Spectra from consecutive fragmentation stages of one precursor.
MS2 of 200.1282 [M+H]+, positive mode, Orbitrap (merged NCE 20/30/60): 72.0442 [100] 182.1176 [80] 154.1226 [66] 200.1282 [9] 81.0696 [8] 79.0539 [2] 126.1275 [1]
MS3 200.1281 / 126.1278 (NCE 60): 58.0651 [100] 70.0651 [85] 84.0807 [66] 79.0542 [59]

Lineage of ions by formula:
C10H18NO3+, minus C2H2O3 gives C8H16N+
- From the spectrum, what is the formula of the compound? C10H17NO3
- Structure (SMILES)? C1CC(C(=O)N(C)C)CCC1C(=O)O
